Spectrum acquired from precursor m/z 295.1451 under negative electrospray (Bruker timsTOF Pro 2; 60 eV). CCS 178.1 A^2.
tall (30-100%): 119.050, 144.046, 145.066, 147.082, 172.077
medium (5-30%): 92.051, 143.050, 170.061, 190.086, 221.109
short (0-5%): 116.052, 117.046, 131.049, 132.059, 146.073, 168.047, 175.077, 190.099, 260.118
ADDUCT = [M-H]-
NEUTRAL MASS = 296.1525
FORMULA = C18H20N2O2
FRAGMENTS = 172.077 C11H10NO-; 147.082 C10H11O-; 145.066 C10H9O-; 144.046 C9H6NO-; 119.050 C8H7O-
SMILES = Cc1cnccc1CNC(=O)c1ccc2c(c1O)CCCC2
